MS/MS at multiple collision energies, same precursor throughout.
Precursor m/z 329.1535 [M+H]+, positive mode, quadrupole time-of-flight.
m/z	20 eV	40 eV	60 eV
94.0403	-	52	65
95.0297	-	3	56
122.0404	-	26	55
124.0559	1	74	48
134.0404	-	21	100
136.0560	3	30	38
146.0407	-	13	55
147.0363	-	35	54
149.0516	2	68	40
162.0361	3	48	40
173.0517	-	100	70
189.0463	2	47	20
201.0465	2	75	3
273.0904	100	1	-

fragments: 273.0904 C12H10FN6O+, 147.0363 C8H4FN2+, 95.0297 C6H4F+, 94.0403 C4H4N3+
formula: C16H17FN6O
smiles: CC(C)(C)n1cc(NC(=O)c2cn(-c3ccc(F)cc3)nn2)cn1
